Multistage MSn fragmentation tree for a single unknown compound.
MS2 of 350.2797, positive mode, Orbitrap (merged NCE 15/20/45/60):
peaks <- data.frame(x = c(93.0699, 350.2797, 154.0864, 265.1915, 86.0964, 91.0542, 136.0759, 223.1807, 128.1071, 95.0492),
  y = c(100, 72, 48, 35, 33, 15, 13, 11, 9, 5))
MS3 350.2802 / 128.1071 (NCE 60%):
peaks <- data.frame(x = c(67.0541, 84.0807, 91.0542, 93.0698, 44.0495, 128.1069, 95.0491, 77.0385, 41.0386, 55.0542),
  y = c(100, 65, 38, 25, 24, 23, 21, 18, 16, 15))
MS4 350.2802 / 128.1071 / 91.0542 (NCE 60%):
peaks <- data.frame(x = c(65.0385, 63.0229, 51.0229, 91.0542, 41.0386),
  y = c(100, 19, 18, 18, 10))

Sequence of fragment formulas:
C20H36N3O2+, minus C13H22N2O gives C7H14NO+, minus H7NO gives C7H7+
1. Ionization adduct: [M+H]+
2. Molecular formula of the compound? C20H35N3O2
3. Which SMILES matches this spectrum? O=C(NCC1(N2CCCCC2)CCCCC1)N1C2CCC1CC(O)C2
